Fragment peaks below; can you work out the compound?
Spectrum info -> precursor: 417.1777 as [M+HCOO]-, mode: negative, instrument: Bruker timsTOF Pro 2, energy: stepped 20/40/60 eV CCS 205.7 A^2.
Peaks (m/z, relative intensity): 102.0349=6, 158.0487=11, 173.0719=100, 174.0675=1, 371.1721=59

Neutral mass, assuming [M+HCOO]-: 417.1777 - 44.9982 = 372.1795 Da.
Taking C19H24N4O4 from the 71 candidates at 10 ppm (-0.7 ppm error, RDBE 10).
Product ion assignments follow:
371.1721 C19H23N4O4-, loss of formic acid from the adduct (CH2O2)
173.0719 C10H9N2O-, loss of C10H16N2O5
158.0487 C9H6N2O-, loss of C11H19N2O5
102.0349 C7H4N-, loss of C13H21N3O6
In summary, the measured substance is CCOC(=O)N1CCC(NC(=O)Cc2nn(C)c(=O)c3ccccc23)CC1, of composition C19H24N4O4.
